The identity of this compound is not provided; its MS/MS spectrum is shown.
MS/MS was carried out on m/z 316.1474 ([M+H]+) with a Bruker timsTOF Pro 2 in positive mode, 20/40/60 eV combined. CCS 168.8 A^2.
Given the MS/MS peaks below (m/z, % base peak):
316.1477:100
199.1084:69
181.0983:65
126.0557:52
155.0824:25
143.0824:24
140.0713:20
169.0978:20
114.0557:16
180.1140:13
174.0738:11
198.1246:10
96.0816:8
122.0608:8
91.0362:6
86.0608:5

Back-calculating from [M+H]+, 316.1474 - 1.0073 yields a neutral mass of 315.1401 Da.
10 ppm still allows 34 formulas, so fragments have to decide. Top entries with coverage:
C11H20F3N3O4 -1.5 ppm, 100%
C14H19F2N3O3 +2.1 ppm, 100%
C8H20F2N7O2P +5.4 ppm, 100%
C9H22FN5O4S +7.8 ppm, 100%
C13H21N3O6 -9.2 ppm, 97%
Coverage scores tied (C14H19F2N3O3, C11H20F3N3O4); formula set to C14H19F2N3O3 (+2.1 ppm, RDBE 6).
The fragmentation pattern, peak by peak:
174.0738 C8H10F2NO+, loss of C6H10N2O2
143.0824 C6H11N2O2+, loss of C8H9F2NO
114.0557 C5H8NO2+, loss of C9H12F2N2O
96.0816 C6H10N+, loss of C8H10F2N2O3
91.0362 C4H5F2+, loss of C10H15N3O3
86.0608 C4H8NO+, loss of C10H12F2N2O2
The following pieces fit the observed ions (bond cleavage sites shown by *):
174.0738 *C1CN(C(=O)C2CC(F)(F)C2)C1
143.0824 *N1CC(C(=O)NC)CC1=O
114.0557 *C(=O)CC(*)C(=O)NC
91.0362 *C1CC(F)(F)C1
Everything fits CNC(=O)C1CC(=O)N(C2CN(C(=O)C3CC(F)(F)C3)C2)C1, a C14H19F2N3O3 molecule.
